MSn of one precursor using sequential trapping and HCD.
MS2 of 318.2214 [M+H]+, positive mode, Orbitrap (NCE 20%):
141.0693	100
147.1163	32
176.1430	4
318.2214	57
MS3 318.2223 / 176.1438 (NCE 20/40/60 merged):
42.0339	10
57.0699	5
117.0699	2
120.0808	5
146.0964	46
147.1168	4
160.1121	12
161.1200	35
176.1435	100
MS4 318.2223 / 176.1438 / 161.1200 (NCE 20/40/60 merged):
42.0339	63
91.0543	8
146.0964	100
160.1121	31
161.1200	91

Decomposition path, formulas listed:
C23H28N+, minus C11H10 gives C12H18N+, minus CH3 gives C11H15N+
Question: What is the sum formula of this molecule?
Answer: C23H27N
Question: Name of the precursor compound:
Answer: butenafine
Question: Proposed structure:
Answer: c1cccc2cccc(CN(C)Cc3ccc(C(C)(C)C)cc3)c12
